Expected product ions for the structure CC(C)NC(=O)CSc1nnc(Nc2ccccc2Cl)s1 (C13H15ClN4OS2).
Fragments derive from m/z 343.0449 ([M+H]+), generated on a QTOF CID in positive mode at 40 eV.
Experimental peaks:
dominant (> 30 %) at m/z 152.0141 / 154.0067 / 169.9831.
intermediate (5–30 %) at m/z 126.0109 [C6H5ClN+] / 180.0326 / 208.0271.
Ion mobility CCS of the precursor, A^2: 180.6
